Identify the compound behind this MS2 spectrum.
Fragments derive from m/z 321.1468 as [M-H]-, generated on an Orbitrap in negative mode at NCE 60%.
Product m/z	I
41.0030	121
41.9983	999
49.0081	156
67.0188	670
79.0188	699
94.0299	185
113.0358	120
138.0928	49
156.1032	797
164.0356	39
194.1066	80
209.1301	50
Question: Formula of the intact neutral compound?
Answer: C16H22N2O5
Question: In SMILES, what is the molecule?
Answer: CC(NC(=O)c1ccco1)C(=O)N1CCCC(CCC(=O)O)C1
